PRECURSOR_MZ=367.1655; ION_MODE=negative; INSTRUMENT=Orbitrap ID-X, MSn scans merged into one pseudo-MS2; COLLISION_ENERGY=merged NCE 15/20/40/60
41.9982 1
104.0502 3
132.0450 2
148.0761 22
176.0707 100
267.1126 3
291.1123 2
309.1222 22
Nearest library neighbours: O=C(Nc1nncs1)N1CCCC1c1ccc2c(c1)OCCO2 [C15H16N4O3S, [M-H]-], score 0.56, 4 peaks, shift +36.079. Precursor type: [M-H]-. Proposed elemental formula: C21H24N2O4. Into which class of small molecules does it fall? Organooxygen compounds / Ethers. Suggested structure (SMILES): CC1(C)OC(C(=O)NCc2ccccc2)C(C(=O)NCc2ccccc2)O1. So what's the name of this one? N~4~,N~5~-dibenzyl-2,2-dimethyl-1,3-dioxolane-4,5-dicarboxamide.
